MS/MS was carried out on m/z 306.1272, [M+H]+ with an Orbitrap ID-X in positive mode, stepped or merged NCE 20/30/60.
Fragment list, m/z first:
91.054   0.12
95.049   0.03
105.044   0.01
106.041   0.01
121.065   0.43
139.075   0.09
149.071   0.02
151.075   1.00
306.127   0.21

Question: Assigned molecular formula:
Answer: C15H19N3O2S
Question: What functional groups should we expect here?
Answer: methoxy; aniline nitrogen; thioether; benzene ring; pyrimidine
Question: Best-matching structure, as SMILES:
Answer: O(C)c1ccc(CNc2nc(SC)ncc2C)c(OC)c1
